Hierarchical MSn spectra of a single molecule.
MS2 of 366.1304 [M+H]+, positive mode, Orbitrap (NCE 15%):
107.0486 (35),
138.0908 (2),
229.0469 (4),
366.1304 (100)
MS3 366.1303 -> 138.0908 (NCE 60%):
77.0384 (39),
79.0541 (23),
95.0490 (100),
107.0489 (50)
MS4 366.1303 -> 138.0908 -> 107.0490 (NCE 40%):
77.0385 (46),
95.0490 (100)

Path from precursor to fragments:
C19H19F3NO3+ -(C11H7F3O2)-> C8H12NO+ -(CH5N)-> C7H7O+
{"formula": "C19H18F3NO3", "smiles": "CN(Cc1cccc(O)c1)C(=O)C1CC1c1ccccc1OC(F)(F)F"}
